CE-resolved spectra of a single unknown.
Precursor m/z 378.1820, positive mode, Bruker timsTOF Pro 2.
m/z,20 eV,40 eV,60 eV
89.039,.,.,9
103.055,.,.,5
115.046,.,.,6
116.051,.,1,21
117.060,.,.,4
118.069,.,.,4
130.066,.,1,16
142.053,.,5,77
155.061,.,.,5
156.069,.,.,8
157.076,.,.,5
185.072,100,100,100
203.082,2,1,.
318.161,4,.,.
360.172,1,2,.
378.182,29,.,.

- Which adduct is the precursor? [M+H]+
- Major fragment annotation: 185.072 C11H9N2O+; 142.053 C9H6N2+; 130.066 C9H8N+
- Based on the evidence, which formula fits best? C22H23N3O3
- Structural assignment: COC(=O)C(C)(C)c1ccc(NC(=O)c2cc(C)n(-c3ccccc3)n2)cc1
- Name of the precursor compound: methyl 2-methyl-2-[4-(5-methyl-1-phenyl-1H-pyrazole-3-amido)phenyl]propanoate
